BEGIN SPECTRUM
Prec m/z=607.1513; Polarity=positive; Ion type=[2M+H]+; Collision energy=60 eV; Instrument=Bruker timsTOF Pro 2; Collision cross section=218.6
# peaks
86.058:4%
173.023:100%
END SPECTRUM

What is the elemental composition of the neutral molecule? C13H12F3NO4
Note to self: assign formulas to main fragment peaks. 173.023 C10H5O3+; 86.058 C4H8NO+
Hydrogen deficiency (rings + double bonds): 7
Any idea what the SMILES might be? O=C(O)C1CN(C(=O)c2cccc(C(F)(F)F)c2)CCO1
